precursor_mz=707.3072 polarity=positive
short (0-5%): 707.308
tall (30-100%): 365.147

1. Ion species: [2M+Na]+
2. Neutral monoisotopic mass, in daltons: 342.1580
3. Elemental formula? C19H22N2O4
4. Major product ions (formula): 365.147 C19H22N2NaO4+
5. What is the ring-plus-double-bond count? 10
6. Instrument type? Bruker timsTOF Pro 2
7. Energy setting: stepped 20/40/60 eV
8. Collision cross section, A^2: 262.1
